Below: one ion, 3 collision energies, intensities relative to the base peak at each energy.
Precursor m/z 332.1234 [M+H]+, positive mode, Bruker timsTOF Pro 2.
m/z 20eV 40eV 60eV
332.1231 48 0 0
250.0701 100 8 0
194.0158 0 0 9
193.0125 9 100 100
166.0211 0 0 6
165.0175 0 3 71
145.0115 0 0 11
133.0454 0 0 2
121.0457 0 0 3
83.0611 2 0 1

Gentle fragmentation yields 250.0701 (C13H13FNOS+) as the main ion, while stronger fragmentation makes 193.0125 (C10H6FOS+) the main ion.
fragments	250.0701 C13H13FNOS+; 193.0125 C10H6FOS+; 165.0175 C9H6FS+
formula	C17H18FN3OS
smiles	Cc1c(C(=O)NCCCn2ccnc2C)sc2cccc(F)c12
name	4-fluoro-3-methyl-N-[3-(2-methyl-1H-imidazol-1-yl)propyl]-1-benzothiophene-2-carboxamide
